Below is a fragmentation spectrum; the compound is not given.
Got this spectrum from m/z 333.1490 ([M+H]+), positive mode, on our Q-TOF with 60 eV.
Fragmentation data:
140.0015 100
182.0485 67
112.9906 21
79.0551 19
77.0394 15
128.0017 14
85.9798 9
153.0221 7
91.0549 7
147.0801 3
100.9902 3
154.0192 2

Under [M+H]+, neutral M equals 333.1490 - 1.0073 = 332.1417 Da.
formula_candidates=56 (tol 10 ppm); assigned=C17H21ClN4O; error=+4.0 ppm; rdbe=9
Main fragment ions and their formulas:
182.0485 C8H9ClN3+, loss of C9H13NO
153.0221 C7H6ClN2+, loss of C10H16N2O
140.0015 C5H3ClN3+, loss of C12H19NO
128.0017 C4H3ClN3+, loss of C13H19NO
112.9906 C4H2ClN2+, loss of C13H20N2O
91.0549 C7H7+, loss of C10H15ClN4O
79.0551 C6H7+, loss of C11H15ClN4O
77.0394 C6H5+, loss of C11H17ClN4O
Likely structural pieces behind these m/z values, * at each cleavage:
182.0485 *c1nc(N2CCCC2)ncc1Cl
112.9906 *c1ncc(Cl)c(*)n1
91.0549 *C1C2CCC(C2)C1*
Output: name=3-[5-chloro-2-(pyrrolidin-1-yl)pyrimidine-4-carbonyl]-3-azatricyclo[4.2.1.0,2,5]nonane; formula=C17H21ClN4O; smiles=O=C(c1nc(N2CCCC2)ncc1Cl)N1CC2C3CCC(C3)C21
